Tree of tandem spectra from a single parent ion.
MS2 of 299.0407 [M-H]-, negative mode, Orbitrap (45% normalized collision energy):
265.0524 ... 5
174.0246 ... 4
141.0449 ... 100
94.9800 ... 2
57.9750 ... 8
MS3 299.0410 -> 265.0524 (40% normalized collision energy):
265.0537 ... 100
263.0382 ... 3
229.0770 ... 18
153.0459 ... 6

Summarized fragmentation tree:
C16H12ClN2S- -(H2S)-> C16H10ClN2-
formula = C16H13ClN2S
smiles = NC(=S)c1cn(Cc2ccc(Cl)cc2)c2ccccc12
